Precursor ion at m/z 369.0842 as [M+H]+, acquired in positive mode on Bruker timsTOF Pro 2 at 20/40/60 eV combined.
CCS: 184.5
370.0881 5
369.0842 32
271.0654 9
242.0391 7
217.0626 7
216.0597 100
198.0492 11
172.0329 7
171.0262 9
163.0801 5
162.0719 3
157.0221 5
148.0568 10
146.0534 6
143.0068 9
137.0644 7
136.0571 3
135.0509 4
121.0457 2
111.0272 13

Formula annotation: C17H18ClFN2O2S
Composition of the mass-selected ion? C17H19ClFN2O2S+
Translate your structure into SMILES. c1cc(F)c(Cl)cc1C1CN(C(=O)NCCc2cccs2)CCO1
